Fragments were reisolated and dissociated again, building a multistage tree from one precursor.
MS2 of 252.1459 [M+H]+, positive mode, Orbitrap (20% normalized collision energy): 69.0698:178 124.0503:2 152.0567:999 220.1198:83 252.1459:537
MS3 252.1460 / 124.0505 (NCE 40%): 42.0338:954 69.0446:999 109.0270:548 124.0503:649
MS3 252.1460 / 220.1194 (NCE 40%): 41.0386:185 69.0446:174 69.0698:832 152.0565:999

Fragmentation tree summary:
C11H18N5O2+, minus CH4O gives C10H14N5O+
Q: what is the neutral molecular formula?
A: C11H17N5O2
Q: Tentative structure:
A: COC(C)(C)CCn1cnc2c(nnn2C)c1=O
